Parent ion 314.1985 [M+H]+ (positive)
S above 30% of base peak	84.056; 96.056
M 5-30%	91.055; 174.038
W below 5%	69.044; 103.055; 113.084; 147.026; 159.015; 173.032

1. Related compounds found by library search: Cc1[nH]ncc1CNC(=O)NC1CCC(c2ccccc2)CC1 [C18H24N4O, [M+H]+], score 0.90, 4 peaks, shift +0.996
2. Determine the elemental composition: C17H23N5O
3. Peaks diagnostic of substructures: 91.055 = benzyl/tropylium
4. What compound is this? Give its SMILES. Cn1ncnc1CNC(=O)NCC1(Cc2ccccc2)CCC1
5. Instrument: Bruker timsTOF Pro 2
6. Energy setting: 60 eV
7. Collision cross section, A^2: 174.7
